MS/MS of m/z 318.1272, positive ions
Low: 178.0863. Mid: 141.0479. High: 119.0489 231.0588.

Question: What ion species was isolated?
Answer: [M+H]+
Question: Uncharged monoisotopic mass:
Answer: 317.1198
Question: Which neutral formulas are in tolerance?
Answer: C16H19N3O2S (+0.4 ppm), C15H21ClFNO3 (+1.7 ppm), C8H23N5O4S2 (+2.5 ppm), C13H17F6NO (-4.8 ppm); 24 CHNOPSFCl formulas within 5 ppm
Question: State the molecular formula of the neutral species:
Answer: C16H19N3O2S
Question: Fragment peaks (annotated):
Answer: 231.0588 C12H11N2OS+; 141.0479 C6H9N2S+; 119.0489 C8H7O+
Question: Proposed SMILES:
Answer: Cc1cccc(C(=O)Nc2ncc(CN3CCOCC3)s2)c1
Question: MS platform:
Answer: Orbitrap ID-X
Question: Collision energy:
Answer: NCE 20%
